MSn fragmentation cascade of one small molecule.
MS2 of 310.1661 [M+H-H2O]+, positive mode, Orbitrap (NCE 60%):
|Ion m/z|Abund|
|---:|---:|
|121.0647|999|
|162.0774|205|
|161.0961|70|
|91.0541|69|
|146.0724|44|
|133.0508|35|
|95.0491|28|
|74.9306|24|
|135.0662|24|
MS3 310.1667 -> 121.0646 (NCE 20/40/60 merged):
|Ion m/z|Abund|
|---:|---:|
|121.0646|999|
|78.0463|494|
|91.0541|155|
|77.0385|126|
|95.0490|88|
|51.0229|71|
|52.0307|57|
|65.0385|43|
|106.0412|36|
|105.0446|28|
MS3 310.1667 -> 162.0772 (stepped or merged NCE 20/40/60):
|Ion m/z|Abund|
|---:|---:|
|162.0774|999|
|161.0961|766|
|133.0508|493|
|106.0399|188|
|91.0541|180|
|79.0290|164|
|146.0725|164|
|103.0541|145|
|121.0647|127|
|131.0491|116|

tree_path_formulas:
C17H20N5O+ -(C9H11N5)-> C8H9O+
C17H20N5O+ -(C10H12O)-> C7H8N5+
formula: C17H21N5O2
smiles: COc1ccc(CC(C)(O)CNc2ncnc3c2ncn3C)cc1
